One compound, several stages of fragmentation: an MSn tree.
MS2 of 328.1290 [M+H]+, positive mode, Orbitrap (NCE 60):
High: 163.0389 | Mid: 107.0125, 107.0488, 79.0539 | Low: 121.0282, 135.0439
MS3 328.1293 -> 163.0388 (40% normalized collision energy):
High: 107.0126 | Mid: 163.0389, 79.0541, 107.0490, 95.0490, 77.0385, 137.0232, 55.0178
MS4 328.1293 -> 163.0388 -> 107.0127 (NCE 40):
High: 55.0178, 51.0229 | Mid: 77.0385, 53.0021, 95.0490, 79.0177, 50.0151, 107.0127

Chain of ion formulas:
C17H18N3O4+ -(C8H11N3O)-> C9H7O3+ -(C3H4O)-> C6H3O2+
FORMULA: C17H17N3O4
SMILES: c1ccc(C(=O)N2CCC(Oc3cnccn3)C2)c2c1OCCO2
